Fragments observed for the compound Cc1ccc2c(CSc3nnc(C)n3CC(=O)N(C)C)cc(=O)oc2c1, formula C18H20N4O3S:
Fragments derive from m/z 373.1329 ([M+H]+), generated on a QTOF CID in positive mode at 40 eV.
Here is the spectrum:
strong (>30%): 86.0602 155.0151 156.0230 167.0936
medium (5-30%): 129.0359 149.0425 169.1087 205.0323
Collision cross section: 181.4
